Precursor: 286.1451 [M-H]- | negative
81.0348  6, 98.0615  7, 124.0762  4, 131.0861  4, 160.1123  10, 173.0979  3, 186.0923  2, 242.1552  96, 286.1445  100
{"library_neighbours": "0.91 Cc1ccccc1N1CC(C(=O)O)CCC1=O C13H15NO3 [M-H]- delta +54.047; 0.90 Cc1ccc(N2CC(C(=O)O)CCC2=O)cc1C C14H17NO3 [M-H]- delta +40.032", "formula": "C17H21NO3", "fragments": "242.1552 C16H20NO-; 173.0979 C12H13O-; 160.1123 C11H14N-; 131.0861 C10H11-; 124.0762 C7H10NO-; 98.0615 C5H8NO-; 81.0348 C5H5O-", "name": "2-[1-(2-cyclopropylacetyl)piperidin-4-yl]benzoic acid", "smiles": "O=C(O)c1ccccc1C1CCN(C(=O)CC2CC2)CC1", "instrument": "Bruker timsTOF Pro 2", "collision_energy": "20 eV", "ccs": "177.5"}
